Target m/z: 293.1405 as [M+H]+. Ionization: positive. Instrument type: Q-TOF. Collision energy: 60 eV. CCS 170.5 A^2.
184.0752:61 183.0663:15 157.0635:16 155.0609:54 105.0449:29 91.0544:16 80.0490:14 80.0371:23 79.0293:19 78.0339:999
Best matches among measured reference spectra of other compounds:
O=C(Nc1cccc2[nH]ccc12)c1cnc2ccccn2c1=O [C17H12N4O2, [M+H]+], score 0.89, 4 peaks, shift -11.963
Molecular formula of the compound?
C17H16N4O
Product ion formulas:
78.0339 C5H4N+
Structure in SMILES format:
O=C(Nc1cc(CCc2ccccc2)n[nH]1)c1ccccn1
Putative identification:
N-[3-(2-phenylethyl)-1H-pyrazol-5-yl]pyridine-2-carboxamide
